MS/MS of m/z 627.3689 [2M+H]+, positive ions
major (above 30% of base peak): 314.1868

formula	C18H23N3O2
fragments	314.1868 C18H24N3O2+
instrument	Bruker timsTOF Pro 2
collision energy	20 eV
ccs	242.8
